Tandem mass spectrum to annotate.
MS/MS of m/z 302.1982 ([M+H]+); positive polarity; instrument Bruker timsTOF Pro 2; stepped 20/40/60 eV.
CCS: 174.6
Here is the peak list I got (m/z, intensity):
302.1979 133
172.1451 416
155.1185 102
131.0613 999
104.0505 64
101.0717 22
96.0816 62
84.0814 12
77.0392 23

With [M+H]+ as the ion type, we get M = 302.1982 - 1.0073 = 301.1909.
Candidate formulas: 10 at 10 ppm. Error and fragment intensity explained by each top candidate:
C13H24FN5O2 -1.6 ppm, 37%
C16H23N5O +2.2 ppm, 100%
C14H28N3O2P -3.3 ppm, 37%
C13H27N5OS -9.0 ppm, 37%
Most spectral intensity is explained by C16H23N5O; it sits at +2.2 ppm with RDBE 8.
MS2 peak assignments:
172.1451 C8H18N3O+, loss of C8H6N2
155.1185 C8H15N2O+, loss of C8H9N3
131.0613 C8H7N2+, loss of C8H17N3O
104.0505 C7H6N+, loss of C9H18N4O
96.0816 C6H10N+, loss of C10H14N4O
Fragment-to-structure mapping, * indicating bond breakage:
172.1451 *NC1CCN(CC(=O)NC)CC1
155.1185 *C1CCN(CC(=O)NC)CC1
131.0613 *Cc1ccc2[nH]cnc2c1
96.0816 *CN1CCC(*)CC1
This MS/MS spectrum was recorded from CNC(=O)CN1CCC(NCc2ccc3[nH]cnc3c2)CC1, which has the formula C16H23N5O.
